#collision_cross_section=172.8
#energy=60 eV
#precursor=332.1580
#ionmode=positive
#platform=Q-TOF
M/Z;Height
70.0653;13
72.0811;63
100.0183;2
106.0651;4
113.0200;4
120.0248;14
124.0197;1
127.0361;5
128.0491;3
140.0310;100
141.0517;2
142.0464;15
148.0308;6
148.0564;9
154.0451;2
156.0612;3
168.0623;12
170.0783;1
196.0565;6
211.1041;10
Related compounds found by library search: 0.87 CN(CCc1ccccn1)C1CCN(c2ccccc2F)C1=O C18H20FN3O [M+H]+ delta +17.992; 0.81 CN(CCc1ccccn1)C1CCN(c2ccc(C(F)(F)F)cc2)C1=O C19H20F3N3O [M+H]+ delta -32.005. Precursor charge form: [M+H]+. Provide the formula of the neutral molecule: C18H19F2N3O. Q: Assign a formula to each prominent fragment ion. 142.0464 C7H6F2N+, 140.0310 C7H4F2N+, 72.0811 C4H10N+. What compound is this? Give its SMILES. CN(CCc1ccccn1)C1CCN(c2c(F)cccc2F)C1=O. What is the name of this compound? 1-(2,6-difluorophenyl)-3-{methyl[2-(pyridin-2-yl)ethyl]amino}pyrrolidin-2-one.
